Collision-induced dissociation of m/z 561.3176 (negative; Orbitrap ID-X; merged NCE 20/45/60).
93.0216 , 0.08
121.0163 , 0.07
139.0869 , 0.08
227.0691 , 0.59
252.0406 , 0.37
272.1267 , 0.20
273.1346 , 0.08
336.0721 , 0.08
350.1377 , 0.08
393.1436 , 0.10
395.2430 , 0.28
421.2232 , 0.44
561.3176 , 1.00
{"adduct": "[M-H]-", "formula": "C31H42N6O4", "fragments": "421.2232 C24H29N4O3-, 393.1436 C20H19N5O4-, 273.1346 C14H17N4O2-, 252.0406 C13H6N3O3-", "smiles": "CCN1C(C)(C)CC(Oc2ccc(C(=O)Nc3ccc(NC(=O)Nc4cc(C(C)(C)C)on4)cc3)nc2)CC1(C)C"}
